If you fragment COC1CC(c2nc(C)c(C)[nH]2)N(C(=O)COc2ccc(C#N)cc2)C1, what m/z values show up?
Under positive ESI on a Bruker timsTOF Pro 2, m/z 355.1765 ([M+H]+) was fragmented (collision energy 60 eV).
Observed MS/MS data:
> 30 %: 147.0922 [C9H11N2+]. 5–30 %: 102.0342 [C7H4N+]; 123.0921 [C7H11N2+]; 132.0684 [C8H8N2+]; 151.0870 [C8H11N2O+]; 131.0608 [C8H7N2+]; 132.0447 [C8H6NO+]; 104.0497 [C7H6N+]; 116.0495 [C8H6N+]; 110.0838 [C6H10N2+]. ≤ 5 %: 135.0919 [C8H11N2+]; 146.0840 [C9H10N2+].
